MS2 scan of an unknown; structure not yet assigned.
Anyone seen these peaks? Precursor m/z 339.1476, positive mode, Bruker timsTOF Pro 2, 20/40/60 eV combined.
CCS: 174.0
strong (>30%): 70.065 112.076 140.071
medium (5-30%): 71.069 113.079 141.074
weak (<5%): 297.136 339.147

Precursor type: [M+H]+. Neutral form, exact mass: 338.1397. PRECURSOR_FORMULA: C17H24ClN2O3+. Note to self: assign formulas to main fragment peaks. 140.071 C7H10NO2+; 112.076 C6H10NO+; 70.065 C4H8N+. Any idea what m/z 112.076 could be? C6H10NO+. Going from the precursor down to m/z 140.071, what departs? C10H14ClNO. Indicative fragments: 70.065 = pyrrolinium (proline/pyrrolidine immonium). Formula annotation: C17H23ClN2O3. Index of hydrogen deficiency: 7. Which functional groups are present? amide; benzene ring; pyrrolidine; aryl chloride. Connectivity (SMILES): O(CC)c1ccc(Cl)cc1CCNC(=O)C1CCCN1C(C)=O.
